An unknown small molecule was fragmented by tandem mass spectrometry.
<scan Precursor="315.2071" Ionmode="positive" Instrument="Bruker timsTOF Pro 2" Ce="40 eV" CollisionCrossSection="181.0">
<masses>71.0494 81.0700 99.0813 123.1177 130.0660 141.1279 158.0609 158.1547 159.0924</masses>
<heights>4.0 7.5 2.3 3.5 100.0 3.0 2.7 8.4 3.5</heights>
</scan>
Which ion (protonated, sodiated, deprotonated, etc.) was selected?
[M+H]+
Which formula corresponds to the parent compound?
C19H26N2O2
Identify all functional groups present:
amide; benzene ring; indole
Structure, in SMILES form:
CC1(C)CCC(CCNC(=O)Cc2c[nH]c3ccccc23)OC1
Compound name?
N-[2-(5,5-dimethyloxan-2-yl)ethyl]-2-(1H-indol-3-yl)acetamide
